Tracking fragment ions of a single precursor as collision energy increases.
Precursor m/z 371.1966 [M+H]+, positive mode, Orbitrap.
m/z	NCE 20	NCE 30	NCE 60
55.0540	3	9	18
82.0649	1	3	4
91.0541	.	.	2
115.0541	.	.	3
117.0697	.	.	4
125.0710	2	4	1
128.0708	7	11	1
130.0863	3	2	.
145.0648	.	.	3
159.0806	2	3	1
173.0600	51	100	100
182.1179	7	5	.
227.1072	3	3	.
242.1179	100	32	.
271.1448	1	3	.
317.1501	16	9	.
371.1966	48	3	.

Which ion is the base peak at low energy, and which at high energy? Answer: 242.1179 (C15H16NO2+) and 173.0600 (C11H9O2+), respectively.
{"fragments": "317.1501 C17H21N2O4+; 242.1179 C15H16NO2+; 173.0600 C11H9O2+; 128.0708 C6H10NO2+; 55.0540 C4H7+", "formula": "C21H26N2O4", "smiles": "Cc1cc2occ(C(=O)NC3CC(N(CC(=O)O)CC4CC4)C3)c2cc1C"}
